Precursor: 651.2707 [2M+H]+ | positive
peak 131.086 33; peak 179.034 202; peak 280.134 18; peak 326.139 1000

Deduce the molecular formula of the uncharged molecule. C19H19NO4. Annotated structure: CC1Cc2ccccc2CN1C(=O)c1cccc(OCC(=O)O)c1. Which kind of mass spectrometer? Bruker timsTOF Pro 2. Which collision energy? 20/40/60 eV combined. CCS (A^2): 244.2.
